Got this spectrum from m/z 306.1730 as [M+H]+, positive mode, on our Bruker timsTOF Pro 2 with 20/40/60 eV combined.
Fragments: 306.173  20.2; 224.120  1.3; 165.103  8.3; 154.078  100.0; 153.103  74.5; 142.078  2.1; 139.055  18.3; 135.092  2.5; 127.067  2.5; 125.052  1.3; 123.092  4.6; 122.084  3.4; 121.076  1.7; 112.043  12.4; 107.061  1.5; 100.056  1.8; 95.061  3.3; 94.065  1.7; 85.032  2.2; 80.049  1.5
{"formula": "C15H20FN5O", "smiles": "CCc1ncnc(NCC2CCOC2c2ccnn2C)c1F"}
